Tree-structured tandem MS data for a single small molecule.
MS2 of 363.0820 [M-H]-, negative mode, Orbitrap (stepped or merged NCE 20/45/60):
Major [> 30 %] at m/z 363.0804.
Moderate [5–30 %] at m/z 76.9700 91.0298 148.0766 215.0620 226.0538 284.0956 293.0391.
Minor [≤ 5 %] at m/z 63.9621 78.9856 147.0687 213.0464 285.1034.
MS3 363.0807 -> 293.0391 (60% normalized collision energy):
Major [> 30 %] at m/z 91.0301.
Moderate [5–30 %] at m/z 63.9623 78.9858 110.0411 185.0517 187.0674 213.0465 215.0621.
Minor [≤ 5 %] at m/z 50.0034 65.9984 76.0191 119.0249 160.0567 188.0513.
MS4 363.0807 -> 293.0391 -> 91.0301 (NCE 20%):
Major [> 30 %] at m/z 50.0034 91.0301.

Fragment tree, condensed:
C17H16FN2O4S- -(CH7FO2)-> C16H9N2O2S-
Question: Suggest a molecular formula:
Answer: C17H17FN2O4S
Question: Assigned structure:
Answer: CC1(C)Oc2cc(NS(C)(=O)=O)ccc2N(c2ccc(F)cc2)C1=O
